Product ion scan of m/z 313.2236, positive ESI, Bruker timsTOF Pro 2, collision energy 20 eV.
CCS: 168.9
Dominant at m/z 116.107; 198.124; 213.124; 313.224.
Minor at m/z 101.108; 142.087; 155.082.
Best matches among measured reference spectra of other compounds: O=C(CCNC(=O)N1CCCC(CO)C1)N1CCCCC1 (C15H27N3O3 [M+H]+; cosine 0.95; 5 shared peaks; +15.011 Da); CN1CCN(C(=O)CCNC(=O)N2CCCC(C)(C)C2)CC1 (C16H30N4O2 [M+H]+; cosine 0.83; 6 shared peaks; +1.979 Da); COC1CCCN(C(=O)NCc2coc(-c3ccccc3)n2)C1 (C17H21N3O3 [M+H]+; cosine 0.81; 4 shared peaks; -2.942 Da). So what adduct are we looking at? [M+H]+. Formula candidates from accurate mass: C15H28N4O3 (+0.6 ppm), C15H31ClF2N2 (+6.2 ppm), C15H28F4N2 (-8.1 ppm), C11H24N10O (+9.2 ppm); 10 CHNOPSFCl formulas within 10 ppm. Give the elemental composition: C15H28N4O3. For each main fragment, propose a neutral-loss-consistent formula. 213.124 C10H17N2O3+; 198.124 C9H16N3O2+; 142.087 C7H12NO2+; 116.107 C6H14NO+. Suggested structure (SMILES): C1CCN(C(=O)NCCC(=O)N2CCN(C)CC2)CC1CO.
